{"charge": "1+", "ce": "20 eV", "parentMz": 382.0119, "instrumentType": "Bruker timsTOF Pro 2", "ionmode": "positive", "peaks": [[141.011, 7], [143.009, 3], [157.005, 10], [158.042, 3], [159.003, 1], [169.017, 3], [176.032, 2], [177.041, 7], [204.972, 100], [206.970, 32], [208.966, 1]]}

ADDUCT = [M+H]+
NEUTRAL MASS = 381.0049
FORMULA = C14H11ClF3NO4S
SMILES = COc1ccc(S(=O)(=O)Nc2cc(C(F)(F)F)ccc2O)cc1Cl
